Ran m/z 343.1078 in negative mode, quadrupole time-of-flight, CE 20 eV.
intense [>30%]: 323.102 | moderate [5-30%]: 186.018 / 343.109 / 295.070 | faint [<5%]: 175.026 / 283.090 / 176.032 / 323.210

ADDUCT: [M-H]-
FORMULA: C16H16F4N2O2
FRAGMENTS: 323.102 C16H14F3N2O2-, 295.070 C14H10F3N2O2-, 186.018 C8H3F3NO-
SMILES: O=C(Nc1cc(C(F)(F)F)ccc1F)C1CCCN1C(=O)C1CC1
